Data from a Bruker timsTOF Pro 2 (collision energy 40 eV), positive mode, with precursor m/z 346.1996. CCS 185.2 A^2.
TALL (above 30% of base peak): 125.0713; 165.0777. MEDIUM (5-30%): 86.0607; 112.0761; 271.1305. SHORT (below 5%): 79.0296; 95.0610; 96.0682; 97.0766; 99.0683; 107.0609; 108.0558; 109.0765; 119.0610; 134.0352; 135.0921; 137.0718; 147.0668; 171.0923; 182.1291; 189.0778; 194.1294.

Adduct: [M+H]+
Formula: C16H23N7O2
Fragments: 271.1305 C13H15N6O+; 165.0777 C7H9N4O+; 125.0713 C6H9N2O+; 112.0761 C6H10NO+; 86.0607 C4H8NO+
Smiles: n1ccc(C2C(CNc3ccc(C(=O)NC)nn3)OCCN2C)n1C
